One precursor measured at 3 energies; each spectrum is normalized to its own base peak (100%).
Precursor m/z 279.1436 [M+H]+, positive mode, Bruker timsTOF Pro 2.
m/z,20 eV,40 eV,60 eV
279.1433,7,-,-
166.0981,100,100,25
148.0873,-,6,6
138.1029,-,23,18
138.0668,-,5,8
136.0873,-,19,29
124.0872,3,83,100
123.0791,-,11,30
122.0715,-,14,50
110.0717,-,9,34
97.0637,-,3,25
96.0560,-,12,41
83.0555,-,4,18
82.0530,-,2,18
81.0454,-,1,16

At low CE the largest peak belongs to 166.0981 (C8H12N3O+); by high CE, 124.0872 (C6H10N3+) is largest.
- What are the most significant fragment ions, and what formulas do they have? 166.0981 C8H12N3O+; 138.1029 C7H12N3+; 136.0873 C7H10N3+; 124.0872 C6H10N3+; 122.0715 C6H8N3+; 110.0717 C5H8N3+; 97.0637 C6H9O+; 96.0560 C4H6N3+
- State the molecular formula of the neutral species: C11H17F3N4O
- Predicted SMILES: Cc1n[nH]c(C2CCOC2CN(C)CC(F)(F)F)n1
